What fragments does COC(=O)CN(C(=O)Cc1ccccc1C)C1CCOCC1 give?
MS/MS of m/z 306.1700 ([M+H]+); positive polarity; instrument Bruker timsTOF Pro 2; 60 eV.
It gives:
mz,Intensity
77.039,258
79.054,218
103.055,162
105.070,1000
Collision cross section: 172.0
